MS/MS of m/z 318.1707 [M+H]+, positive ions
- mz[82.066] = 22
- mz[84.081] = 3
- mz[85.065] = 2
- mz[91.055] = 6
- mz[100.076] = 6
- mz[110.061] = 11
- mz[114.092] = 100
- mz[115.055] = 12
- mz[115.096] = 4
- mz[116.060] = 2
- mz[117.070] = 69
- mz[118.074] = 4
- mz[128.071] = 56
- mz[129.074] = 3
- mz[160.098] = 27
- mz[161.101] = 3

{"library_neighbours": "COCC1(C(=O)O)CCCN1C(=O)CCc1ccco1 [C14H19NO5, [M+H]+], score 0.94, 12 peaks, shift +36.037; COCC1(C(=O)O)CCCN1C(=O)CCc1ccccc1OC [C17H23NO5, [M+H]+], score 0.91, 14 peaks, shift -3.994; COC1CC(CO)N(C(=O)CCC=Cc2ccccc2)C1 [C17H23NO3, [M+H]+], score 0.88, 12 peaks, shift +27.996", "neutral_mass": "317.1627", "formula": "C18H23NO4", "groups": "carboxylic acid; amide; methoxy; benzene ring; pyrrolidine", "smiles": "COCC1(C(=O)O)CCCN1C(=O)CCC=Cc1ccccc1", "instrument": "Bruker timsTOF Pro 2", "collision_energy": "40 eV", "ccs": "170.9"}
